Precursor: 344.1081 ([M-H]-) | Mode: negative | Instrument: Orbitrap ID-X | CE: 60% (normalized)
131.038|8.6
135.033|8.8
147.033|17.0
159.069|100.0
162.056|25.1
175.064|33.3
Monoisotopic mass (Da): 345.1147
Neutral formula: C17H19N3O3S
Molecular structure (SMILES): n1cccc(CN(C)S(=O)(=O)c2ccc3c(c2)CCCC(=O)N3)c1
